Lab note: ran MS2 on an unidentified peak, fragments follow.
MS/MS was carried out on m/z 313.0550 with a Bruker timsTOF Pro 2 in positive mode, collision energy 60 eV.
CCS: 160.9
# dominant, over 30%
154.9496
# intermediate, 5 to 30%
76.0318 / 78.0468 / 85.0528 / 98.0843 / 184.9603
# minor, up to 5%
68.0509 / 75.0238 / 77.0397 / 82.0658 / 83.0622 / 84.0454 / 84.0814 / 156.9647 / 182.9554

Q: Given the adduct [M+H]+, what is the neutral mass? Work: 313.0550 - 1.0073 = 312.0477 Da.
The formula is C13H17BrN2O2 (+1.2 ppm, RDBE 6).
Working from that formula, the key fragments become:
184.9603 C7H6BrO+, loss of C6H12N2O
154.9496 C6H4Br+, loss of C7H14N2O2
98.0843 C5H10N2+, loss of C8H8BrO2
85.0528 C4H7NO+, loss of C9H11BrNO
78.0468 C6H6+, loss of C7H12BrN2O2
Matched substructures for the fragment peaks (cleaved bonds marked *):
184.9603 *COc1cccc(Br)c1
154.9496 *c1cccc(Br)c1
98.0843 *N1CCNC(C)C1
78.0468 *c1cccc(*)c1
Structure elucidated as c1cc(Br)cc(OCC(=O)N2CCNC(C)C2)c1; its formula is C13H17BrN2O2.
